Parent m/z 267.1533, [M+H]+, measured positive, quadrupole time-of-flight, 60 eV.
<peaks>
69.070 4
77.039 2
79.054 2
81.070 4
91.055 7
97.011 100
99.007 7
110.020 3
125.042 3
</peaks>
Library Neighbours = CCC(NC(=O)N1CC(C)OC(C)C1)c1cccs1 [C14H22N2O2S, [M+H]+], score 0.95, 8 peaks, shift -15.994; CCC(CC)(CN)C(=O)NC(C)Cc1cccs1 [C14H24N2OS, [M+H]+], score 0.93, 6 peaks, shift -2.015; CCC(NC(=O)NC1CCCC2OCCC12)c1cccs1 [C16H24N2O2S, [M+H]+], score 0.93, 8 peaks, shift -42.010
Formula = C14H22N2OS
Groups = urea, thiophene
Smiles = CC(Cc1ccsc1)NC(=O)N(C)CC1CCC1
